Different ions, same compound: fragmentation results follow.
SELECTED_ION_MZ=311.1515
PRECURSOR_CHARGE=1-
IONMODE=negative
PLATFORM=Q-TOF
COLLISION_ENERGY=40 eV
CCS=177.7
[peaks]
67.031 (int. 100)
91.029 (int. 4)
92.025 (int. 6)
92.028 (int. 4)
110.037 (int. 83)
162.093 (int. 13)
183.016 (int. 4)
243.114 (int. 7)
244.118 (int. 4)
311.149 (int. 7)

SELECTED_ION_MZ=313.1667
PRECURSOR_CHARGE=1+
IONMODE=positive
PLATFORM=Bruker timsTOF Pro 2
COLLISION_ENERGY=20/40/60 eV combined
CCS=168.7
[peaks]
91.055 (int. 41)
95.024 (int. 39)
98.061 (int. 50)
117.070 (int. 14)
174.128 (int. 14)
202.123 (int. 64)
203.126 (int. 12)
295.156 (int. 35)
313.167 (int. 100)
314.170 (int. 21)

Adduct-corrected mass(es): 312.1588 from 311.1515 as [M-H]-, 312.1594 from 313.1667 as [M+H]+.
FORMULA	C17H20N4O2
FRAGMENTS	from the [M-H]- precursor, 244.118 C14H16N2O2-; 110.037 C4H4N3O-; 92.025 C4H2N3-; 91.029 C5H3N2-; 67.031 C3H3N2-
NAME	N-[2-oxo-1-(3-phenylpropyl)pyrrolidin-3-yl]-1H-pyrazole-3-carboxamide
SMILES	O=C(NC1CCN(CCCc2ccccc2)C1=O)c1cc[nH]n1
